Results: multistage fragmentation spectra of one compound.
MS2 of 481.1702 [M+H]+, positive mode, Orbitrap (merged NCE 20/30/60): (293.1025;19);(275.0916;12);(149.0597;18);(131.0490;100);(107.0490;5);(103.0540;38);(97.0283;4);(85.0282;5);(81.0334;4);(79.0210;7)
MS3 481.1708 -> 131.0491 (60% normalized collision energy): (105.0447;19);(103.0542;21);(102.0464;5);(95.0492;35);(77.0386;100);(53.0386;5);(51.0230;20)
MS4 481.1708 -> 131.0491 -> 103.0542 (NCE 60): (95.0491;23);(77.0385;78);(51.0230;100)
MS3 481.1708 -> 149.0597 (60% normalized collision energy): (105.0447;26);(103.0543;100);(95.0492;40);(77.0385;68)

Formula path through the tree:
C23H29O11+ -(C14H22O10)-> C9H7O+ -(CO)-> C8H7+
C23H29O11+ -(C14H20O9)-> C9H9O2+
Assigned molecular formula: C23H28O11
Structural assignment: COC(=O)C1=CC(O)C(O)C(OC2OC(COC(=O)C=Cc3ccccc3)C(O)C(O)C2O)C1
